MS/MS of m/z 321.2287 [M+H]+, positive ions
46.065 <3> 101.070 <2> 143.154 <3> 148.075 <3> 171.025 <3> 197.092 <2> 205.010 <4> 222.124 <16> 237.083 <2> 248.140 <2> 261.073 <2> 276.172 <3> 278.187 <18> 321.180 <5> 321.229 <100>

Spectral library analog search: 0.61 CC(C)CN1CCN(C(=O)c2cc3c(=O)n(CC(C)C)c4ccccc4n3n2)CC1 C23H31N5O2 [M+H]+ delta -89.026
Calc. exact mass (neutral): 320.2212
Which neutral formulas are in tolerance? C17H28N4O2 (+0.6 ppm), C14H29FN4O3 (-3.0 ppm), C12H29ClN8 (+3.3 ppm), C16H32O6 (+4.8 ppm); 7 CHNOPSFCl formulas within 5 ppm
Neutral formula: C17H28N4O2
For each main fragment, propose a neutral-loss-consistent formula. 278.187 C15H24N3O2+; 222.124 C11H16N3O2+; 143.154 C8H19N2+
Canonical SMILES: CC(C)CN1CCN(C(=O)c2n[nH]c3c2CC(C)OC3C)CC1
Instrument: Orbitrap ID-X
Energy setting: NCE 20
